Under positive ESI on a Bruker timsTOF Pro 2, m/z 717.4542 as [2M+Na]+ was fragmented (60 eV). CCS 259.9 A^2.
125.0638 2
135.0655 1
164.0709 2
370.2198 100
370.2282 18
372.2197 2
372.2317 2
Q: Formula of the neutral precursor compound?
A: C18H29N5O2
Q: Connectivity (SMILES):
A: CC(=O)N1CCCC1C1CCCN1CC(=O)N(C)Cc1cnn(C)c1
